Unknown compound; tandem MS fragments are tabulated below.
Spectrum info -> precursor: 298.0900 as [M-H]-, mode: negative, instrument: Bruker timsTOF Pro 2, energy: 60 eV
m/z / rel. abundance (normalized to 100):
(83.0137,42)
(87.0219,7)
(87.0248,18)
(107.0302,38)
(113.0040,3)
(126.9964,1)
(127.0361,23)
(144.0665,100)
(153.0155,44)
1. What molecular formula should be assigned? C14H15F2NO4
2. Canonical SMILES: C1CN(C(=O)Cc2ccc(F)c(F)c2)C(CC(=O)O)CO1
3. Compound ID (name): 2-{4-[2-(3,4-difluorophenyl)acetyl]morpholin-3-yl}acetic acid
